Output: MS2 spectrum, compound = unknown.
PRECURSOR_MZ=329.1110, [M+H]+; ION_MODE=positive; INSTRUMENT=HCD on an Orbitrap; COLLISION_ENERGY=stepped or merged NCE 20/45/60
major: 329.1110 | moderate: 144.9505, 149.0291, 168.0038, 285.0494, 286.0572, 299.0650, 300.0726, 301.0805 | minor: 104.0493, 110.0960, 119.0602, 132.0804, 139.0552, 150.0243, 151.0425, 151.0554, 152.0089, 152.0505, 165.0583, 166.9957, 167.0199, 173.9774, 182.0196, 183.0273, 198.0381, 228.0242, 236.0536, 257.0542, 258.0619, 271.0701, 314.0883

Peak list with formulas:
314.0883 C17H15FN2OS+, 301.0805 C16H14FN2OS+, 300.0726 C16H13FN2OS+, 299.0650 C16H12FN2OS+, 286.0572 C15H11FN2OS+, 285.0494 C15H10FN2OS+, 258.0619 C14H11FN2S+
Which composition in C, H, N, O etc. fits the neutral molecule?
C18H17FN2OS
Which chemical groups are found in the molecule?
methoxy, benzene ring, thiazole, aryl fluoride
Proposed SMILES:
CCn1c(-c2ccc(OC)c(F)c2)csc1=Nc1ccccc1
